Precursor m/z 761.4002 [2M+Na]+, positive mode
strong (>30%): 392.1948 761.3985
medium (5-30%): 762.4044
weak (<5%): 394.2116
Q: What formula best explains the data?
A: C21H27N3O3
Q: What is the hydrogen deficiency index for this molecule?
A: 10
Q: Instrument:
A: Bruker timsTOF Pro 2
Q: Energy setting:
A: 20 eV
Q: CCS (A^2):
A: 268.0
